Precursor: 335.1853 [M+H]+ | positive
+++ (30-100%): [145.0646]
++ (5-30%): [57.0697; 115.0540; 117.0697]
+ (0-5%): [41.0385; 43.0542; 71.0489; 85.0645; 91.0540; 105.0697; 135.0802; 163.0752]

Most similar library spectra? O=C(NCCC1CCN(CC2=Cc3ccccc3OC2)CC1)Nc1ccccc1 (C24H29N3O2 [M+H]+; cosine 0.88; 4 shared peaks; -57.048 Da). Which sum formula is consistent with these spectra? C19H26O5. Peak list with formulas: 145.0646 C10H9O+; 117.0697 C9H9+; 115.0540 C9H7+; 91.0540 C7H7+; 57.0697 C4H9+. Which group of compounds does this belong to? Benzenoids / Phenol esters. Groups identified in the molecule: ester; benzene ring; epoxide. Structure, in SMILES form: C(C)(CC)C(=O)Oc1cc(C)ccc1C1(COC(=O)C(C)C)CO1. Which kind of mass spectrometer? Orbitrap ID-X. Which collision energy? stepped or merged NCE 15/20/60.
